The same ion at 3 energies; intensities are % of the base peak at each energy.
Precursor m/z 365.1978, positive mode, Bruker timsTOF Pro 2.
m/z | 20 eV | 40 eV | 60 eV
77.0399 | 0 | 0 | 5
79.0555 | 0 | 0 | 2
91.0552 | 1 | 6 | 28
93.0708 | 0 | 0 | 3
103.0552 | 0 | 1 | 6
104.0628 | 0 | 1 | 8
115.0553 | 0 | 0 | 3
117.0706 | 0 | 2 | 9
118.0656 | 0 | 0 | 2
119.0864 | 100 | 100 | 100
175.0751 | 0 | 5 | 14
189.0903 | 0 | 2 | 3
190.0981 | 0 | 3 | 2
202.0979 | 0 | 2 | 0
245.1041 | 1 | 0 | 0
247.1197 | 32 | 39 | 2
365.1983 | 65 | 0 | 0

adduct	[M+H]+
fragments	247.1197 C12H15N4O2+; 119.0864 C9H11+; 91.0552 C7H7+
formula	C21H24N4O2
smiles	Cc1ccc(CN(C)C(=O)c2cc(C3CC3)nc3c2c(=O)[nH]n3C)c(C)c1
